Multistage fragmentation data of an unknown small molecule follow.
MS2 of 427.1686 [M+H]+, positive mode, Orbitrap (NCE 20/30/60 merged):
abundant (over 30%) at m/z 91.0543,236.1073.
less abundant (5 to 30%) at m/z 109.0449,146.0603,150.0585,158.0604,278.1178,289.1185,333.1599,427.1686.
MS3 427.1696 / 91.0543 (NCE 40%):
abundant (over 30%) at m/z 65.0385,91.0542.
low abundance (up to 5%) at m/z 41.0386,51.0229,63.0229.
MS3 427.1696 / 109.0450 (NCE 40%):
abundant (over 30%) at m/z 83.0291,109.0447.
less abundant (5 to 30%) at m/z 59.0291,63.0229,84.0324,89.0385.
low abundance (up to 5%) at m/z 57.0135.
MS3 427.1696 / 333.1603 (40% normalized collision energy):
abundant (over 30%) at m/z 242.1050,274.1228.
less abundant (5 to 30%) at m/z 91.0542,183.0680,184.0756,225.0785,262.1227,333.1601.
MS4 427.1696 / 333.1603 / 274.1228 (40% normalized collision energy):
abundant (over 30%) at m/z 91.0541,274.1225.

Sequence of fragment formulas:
C23H27N2O4S+, minus C16H20N2O4S gives C7H7+
C23H27N2O4S+, minus C2H6O2S gives C21H21N2O2+, minus C2H5NO gives C19H16NO+
Neutral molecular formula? C23H26N2O4S. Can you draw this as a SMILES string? CSCCC(NC(=O)CCn1ccc2ccc(OCc3ccccc3)cc21)C(=O)O.
